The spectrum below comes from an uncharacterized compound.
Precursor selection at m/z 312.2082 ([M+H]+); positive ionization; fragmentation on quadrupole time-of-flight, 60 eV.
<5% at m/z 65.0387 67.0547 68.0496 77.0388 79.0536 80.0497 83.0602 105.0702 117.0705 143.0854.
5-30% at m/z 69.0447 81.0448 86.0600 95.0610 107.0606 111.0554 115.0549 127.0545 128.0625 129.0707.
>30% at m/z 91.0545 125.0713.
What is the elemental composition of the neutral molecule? C19H25N3O
Assigned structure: c1cnn(CC(O)CN2CC3CCCCC32c2ccccc2)c1
